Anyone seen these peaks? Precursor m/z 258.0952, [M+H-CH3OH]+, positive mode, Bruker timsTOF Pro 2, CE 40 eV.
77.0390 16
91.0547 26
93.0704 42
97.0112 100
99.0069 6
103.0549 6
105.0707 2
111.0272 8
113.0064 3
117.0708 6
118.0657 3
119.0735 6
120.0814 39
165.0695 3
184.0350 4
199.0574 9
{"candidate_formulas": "C16H19NO2S (+1.7 ppm), C11H14F3N5O (-3.1 ppm), C7H18F2N5O3P (+9.0 ppm); 28 CHNOPSFCl formulas within 10 ppm", "formula": "C16H19NO2S", "fragments": "120.0814 C8H10N+, 97.0112 C5H5S+, 93.0704 C7H9+", "smiles": "COCc1ccc(CNC(=O)CCc2cccs2)cc1"}
